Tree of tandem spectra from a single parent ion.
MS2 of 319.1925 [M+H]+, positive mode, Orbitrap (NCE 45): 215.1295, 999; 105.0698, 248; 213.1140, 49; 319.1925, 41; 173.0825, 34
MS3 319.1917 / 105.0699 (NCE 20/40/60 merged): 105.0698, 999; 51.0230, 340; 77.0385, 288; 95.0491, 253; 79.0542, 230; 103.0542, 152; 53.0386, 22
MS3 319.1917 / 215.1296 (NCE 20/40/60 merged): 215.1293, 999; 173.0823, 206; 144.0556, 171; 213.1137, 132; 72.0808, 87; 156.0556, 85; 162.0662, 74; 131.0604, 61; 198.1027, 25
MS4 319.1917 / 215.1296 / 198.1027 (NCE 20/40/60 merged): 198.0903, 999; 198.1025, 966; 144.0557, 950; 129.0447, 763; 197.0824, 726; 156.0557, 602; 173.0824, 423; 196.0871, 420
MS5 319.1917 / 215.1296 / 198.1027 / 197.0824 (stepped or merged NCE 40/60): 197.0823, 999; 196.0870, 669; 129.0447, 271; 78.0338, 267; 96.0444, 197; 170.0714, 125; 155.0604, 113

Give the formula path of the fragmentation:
C20H23N4+, minus C12H14N4 gives C8H9+
C20H23N4+, minus C8H8 gives C12H15N4+, minus H3N gives C12H12N3+
1. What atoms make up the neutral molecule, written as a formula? C20H22N4
2. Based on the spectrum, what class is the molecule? Diazanaphthalenes / Benzodiazines
3. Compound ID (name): importazole
4. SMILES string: CC(Nc1nc(N2CCCC2)nc2ccccc12)c1ccccc1
